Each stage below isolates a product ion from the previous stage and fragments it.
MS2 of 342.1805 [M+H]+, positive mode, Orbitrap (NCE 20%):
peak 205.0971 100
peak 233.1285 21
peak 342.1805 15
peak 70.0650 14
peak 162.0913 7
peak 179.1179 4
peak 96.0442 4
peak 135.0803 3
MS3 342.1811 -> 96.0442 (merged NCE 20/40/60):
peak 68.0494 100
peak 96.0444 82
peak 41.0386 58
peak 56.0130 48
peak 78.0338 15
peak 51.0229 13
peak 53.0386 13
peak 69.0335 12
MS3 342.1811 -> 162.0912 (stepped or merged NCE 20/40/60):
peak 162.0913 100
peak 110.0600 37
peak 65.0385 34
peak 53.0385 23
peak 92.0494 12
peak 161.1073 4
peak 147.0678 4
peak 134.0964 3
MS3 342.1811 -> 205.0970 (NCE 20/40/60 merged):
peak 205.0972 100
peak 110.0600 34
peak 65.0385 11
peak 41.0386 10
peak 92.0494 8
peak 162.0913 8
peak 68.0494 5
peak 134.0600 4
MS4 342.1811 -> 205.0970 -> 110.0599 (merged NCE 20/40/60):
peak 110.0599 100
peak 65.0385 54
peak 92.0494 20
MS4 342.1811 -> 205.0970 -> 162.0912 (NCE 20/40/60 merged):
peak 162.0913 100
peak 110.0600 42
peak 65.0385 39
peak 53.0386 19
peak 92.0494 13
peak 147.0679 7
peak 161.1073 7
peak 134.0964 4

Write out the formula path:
C19H24N3O3+ -(C14H18N2O2)-> C5H6NO+
C19H24N3O3+ -(C9H12N2O2)-> C10H12NO+
C19H24N3O3+ -(C8H11NO)-> C11H13N2O2+ -(C5H5NO)-> C6H8NO+
C19H24N3O3+ -(C8H11NO)-> C11H13N2O2+ -(CHNO)-> C10H12NO+
Question: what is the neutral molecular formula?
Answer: C19H23N3O3
Question: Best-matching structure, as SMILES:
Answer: CCOc1ccccc1NC(=O)N1CCC(Oc2ccc(C)cn2)C1
